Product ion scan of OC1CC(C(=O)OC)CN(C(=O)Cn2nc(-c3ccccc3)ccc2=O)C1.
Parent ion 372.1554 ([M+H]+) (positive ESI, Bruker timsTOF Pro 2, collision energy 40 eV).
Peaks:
MZ, Rel. Int., Ion
110.0607, 24, C6H8NO+
142.0868, 30, C7H12NO2+
157.0649, 23, 
157.0769, 94, C10H9N2+
158.0612, 22, 
160.0981, 64, C7H14NO3+
185.0715, 999, C11H9N2O+
213.0668, 57, C12H9N2O2+
CCS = 186.1
